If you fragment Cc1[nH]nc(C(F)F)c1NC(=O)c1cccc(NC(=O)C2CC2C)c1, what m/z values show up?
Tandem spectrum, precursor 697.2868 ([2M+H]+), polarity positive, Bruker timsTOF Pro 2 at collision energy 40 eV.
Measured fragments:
{309.1349 (100); 329.1410 (49); 227.0929 (15); 349.1475 (9); 83.0498 (2)}
